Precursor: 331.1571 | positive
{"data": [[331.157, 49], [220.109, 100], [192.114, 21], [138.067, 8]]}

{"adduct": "[M+H]+", "formula": "C17H19FN4O2", "precursor_ion": "C17H20FN4O2+", "fragments": "220.109 C11H14N3O2+", "smiles": "COc1nccnc1N1CCC(C(=O)Nc2cccc(F)c2)CC1", "instrument": "Bruker timsTOF Pro 2", "collision_energy": "20 eV", "ccs": "176.1"}
